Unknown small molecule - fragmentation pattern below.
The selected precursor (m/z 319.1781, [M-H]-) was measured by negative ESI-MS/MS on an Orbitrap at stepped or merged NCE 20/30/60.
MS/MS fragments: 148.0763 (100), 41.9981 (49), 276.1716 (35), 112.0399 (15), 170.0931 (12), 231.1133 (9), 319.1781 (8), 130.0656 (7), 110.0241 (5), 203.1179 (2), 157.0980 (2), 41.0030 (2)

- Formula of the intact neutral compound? C16H24N4O3
- Output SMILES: c1cccc(C(C)(NCC(=O)NC(C)C(=O)N(C)C)C(N)=O)c1
